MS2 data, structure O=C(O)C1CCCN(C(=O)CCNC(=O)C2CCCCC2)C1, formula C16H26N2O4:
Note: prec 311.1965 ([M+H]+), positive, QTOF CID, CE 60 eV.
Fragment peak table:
83.0857 999
84.0811 690
95.0866 31
111.0805 33
112.0758 352
124.0762 33
126.0914 20
128.0711 145
128.1073 49
130.0865 111
154.0875 31
184.0969 85
CCS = 176.6
